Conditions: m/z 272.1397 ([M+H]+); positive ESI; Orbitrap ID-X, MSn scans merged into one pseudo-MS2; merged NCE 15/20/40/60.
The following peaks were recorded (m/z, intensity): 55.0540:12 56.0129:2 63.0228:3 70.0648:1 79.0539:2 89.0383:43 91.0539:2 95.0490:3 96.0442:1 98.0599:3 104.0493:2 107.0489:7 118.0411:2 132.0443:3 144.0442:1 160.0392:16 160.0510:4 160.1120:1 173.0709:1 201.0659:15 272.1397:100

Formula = C15H17N3O2
Groups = amide; benzene ring; pyrrolidine
Smiles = Cc1nnc(Cc2ccc(C(=O)N3CCCC3)cc2)o1
